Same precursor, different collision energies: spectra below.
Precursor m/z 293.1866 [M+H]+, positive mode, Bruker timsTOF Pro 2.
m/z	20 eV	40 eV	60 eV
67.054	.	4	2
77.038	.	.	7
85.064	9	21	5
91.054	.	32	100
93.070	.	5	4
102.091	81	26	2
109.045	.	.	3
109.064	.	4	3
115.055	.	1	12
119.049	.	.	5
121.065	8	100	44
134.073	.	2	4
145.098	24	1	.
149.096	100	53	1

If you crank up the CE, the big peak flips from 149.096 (C10H13O+) to 91.054 (C7H7+).
Formula	C16H24N2O3
Smiles	COc1ccccc1C(C)(C)NC(=O)NCC1CCCO1
